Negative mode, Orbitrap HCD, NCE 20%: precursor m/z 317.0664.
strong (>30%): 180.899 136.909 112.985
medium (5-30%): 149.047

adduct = [M+Cl]-
formula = C11H14N4O5
smiles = Cn1cnc2c(ncn2C2OC(CO)C(O)C2O)c1=O
name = 1-Methylinosine
